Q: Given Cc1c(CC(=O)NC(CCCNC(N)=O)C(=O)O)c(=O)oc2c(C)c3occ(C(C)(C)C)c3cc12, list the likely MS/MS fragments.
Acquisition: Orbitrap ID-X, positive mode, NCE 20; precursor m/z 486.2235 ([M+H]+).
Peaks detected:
**dominant (over 30%)** 311.1271 [C19H19O4+]
**intermediate (5 to 30%)** 283.1329 [C18H19O3+]	469.1969 [C25H29N2O7+]
**minor (up to 5%)** 70.0645 [C4H8N+]	486.2235 [C25H32N3O7+]
